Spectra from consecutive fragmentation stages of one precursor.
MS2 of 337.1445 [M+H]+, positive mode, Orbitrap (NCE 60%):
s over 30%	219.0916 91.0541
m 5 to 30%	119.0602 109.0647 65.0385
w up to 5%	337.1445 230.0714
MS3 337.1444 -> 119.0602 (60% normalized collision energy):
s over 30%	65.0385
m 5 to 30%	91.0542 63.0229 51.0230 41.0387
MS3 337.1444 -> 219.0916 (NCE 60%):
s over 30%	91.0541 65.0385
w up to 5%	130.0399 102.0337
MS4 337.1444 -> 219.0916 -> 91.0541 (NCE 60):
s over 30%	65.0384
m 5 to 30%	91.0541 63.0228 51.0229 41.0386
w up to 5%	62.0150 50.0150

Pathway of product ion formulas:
C22H17N4+ -(C15H10N2)-> C7H7N2+
C22H17N4+ -(C7H6N2)-> C15H11N2+ -(C8H4N2)-> C7H7+
FORMULA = C22H16N4
SMILES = Cc1ccc(-c2nnc(-n3cnc4ccccc43)c3ccccc23)cc1
